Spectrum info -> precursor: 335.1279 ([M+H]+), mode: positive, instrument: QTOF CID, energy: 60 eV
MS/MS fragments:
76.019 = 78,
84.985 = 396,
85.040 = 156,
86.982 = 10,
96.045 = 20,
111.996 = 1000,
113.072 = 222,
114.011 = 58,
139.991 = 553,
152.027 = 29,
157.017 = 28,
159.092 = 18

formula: C16H19ClN4O2
smiles: CCn1cc(OC2CCCC2NC(=O)c2ccncc2Cl)cn1
